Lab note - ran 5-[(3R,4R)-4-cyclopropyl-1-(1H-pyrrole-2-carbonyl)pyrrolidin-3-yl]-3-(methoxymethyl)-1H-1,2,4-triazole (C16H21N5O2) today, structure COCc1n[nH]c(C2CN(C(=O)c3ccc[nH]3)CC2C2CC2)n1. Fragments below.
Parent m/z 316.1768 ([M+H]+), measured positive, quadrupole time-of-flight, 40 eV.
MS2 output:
223.1564 83 C11H19N4O+
191.1300 44 C10H15N4+
163.1237 77 C10H15N2+
162.1032 100 C9H12N3+
134.0839 29 C8H10N2+
133.0770 51 C8H9N2+
110.0966 25 C7H12N+
94.0292 44 C5H4NO+
Ion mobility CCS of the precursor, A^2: 175.8
